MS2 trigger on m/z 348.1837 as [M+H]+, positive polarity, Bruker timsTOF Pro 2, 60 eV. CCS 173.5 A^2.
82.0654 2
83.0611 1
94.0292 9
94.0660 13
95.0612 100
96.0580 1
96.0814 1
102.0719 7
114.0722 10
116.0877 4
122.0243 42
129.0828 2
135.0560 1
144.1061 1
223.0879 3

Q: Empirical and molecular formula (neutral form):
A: C17H22FN5O2
Q: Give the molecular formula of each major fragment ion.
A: 122.0243 C6H4NO2+, 114.0722 C6H9FN+, 94.0292 C5H4NO+
Q: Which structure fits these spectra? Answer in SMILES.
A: CN(CC1CC(F)CN1Cc1nccn1C)C(=O)c1cccnc1O
